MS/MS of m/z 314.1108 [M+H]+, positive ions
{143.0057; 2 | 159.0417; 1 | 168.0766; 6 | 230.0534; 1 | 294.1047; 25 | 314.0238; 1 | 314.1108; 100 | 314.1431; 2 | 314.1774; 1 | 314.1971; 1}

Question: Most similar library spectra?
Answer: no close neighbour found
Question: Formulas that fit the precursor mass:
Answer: C12H11N9O2 (-0.2 ppm), C14H14F3N3O2 (-0.9 ppm), C12H19N5OS2 (+1.3 ppm), C15H18F2NO2P (-2.5 ppm); 26 CHNOPSFCl formulas within 5 ppm
Question: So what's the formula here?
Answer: C14H14F3N3O2
Question: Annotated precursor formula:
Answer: C14H15F3N3O2+
Question: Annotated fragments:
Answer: 294.1047 C14H14F2N3O2+; 168.0766 C7H10N3O2+
Question: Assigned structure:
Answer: C(Nc1cc(=O)n(C)c(=O)n1C)c1cccc(C(F)(F)F)c1
Question: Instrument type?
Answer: Orbitrap ID-X
Question: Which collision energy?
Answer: NCE 20%
